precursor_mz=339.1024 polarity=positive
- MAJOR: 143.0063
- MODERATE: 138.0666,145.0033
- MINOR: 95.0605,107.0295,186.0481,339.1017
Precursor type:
[M+H]+
Possible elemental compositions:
C15H16ClFN4O2 (+1.6 ppm), C14H24FO2PS2 (+3.5 ppm), C18H14F4O2 (+6.3 ppm), C12H19F5O3S (-7.0 ppm); 93 CHNOPSFCl formulas within 10 ppm
Composition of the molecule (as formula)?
C15H16ClFN4O2
Peak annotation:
143.0063 C7H5ClF+, 138.0666 C6H8N3O+
SMILES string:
c1(CN(C)C(=O)C2CCc3n[nH]c(=O)n3C2)ccc(F)c(Cl)c1
Which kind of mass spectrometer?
Bruker timsTOF Pro 2
Energy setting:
40 eV
CCS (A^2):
174.8
